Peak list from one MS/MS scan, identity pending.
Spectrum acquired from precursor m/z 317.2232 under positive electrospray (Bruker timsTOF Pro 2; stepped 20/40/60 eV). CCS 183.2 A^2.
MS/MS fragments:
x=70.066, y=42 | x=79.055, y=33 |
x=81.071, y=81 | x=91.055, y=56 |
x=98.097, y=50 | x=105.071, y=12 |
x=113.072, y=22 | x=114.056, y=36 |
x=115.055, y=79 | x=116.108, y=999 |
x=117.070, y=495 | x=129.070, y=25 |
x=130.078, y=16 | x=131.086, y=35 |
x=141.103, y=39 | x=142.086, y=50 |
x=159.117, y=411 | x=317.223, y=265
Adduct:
[M+H]+
Exact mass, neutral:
316.2151
Precursor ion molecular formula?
C19H29N2O2+
For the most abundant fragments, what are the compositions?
159.117 C12H15+; 117.070 C9H9+; 116.108 C6H14NO+
Fragment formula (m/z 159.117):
C12H15+
What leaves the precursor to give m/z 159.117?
C7H14N2O2
Substructure-indicative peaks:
91.055 = benzyl/tropylium; 70.066 = pyrrolinium (proline/pyrrolidine immonium)
Write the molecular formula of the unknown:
C19H28N2O2
Determine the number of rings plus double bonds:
7
Functional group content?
alcohol; urea; benzene ring; pyrrolidine
Putative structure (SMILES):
O=C(NC1CCC(C)(C)c2ccccc21)N1CCCC1CCO
